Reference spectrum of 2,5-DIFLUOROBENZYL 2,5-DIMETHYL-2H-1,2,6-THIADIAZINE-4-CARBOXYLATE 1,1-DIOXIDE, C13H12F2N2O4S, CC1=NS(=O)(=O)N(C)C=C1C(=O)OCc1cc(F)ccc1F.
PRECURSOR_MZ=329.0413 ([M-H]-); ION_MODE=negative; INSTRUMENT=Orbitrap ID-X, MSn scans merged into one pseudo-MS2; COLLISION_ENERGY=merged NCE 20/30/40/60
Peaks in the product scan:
63.9619 | 16 [O2S-]
73.0084 | 22 [C6H-]
77.9650 | 59 [NO2S-]
93.0146 | 37 [C6H2F-]
94.0537 | 20 [C5H6N2-]
108.0328 | 16 [C5H4N2O-]
113.0207 | 29 [C6H3F2-]
119.0304 | 40
138.0430 | 23 [C6H6N2O2-]
139.0365 | 29
236.0528 | 89 [C12H8F2NO2-]
329.0412 | 100 [C13H11F2N2O4S-]
